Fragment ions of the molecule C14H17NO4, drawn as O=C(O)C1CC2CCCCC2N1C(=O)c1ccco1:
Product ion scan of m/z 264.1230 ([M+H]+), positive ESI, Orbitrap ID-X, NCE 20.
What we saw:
> 95.0128 0.06
> 107.0853 0.03
> 112.0390 0.10
> 135.0802 0.02
> 218.1174 1.00
> 264.1229 0.19
